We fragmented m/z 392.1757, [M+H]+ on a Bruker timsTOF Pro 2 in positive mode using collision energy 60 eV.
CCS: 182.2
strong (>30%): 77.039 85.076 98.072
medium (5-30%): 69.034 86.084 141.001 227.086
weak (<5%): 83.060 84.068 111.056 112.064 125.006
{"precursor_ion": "C18H26N5O3S+", "fragments": "141.001 C6H5O2S+, 125.006 C6H5OS+, 98.072 C4H8N3+, 86.084 C4H10N2+, 85.076 C4H9N2+, 77.039 C6H5+, 69.034 C4H5O+", "formula": "C18H25N5O3S", "rdbe": "9", "groups": "amide, sulfonamide, benzene ring, piperazine", "name": "1-[4-(benzenesulfonyl)piperazin-1-yl]-3-(3,5-dimethyl-1H-1,2,4-triazol-1-yl)butan-1-one", "smiles": "Cc1nc(C)n(C(C)CC(=O)N2CCN(S(=O)(=O)c3ccccc3)CC2)n1"}
